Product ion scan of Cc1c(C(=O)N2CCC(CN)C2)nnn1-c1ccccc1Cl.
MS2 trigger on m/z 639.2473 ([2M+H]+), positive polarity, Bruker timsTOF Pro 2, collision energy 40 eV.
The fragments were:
192.021(12), 194.038(6), 211.064(5), 223.064(9), 320.128(100) C15H19ClN5O+
CCS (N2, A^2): 244.0
